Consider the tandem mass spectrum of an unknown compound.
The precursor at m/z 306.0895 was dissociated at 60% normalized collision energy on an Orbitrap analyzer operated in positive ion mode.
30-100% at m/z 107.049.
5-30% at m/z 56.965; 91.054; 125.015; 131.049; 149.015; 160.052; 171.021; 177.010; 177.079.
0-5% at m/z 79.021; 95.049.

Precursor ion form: [M+H]+
Neutral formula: C16H16ClNO3
Inferred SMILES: Oc1ccc(C2CNCCc3c2cc(O)c(O)c3Cl)cc1
Name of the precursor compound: fenoldopam
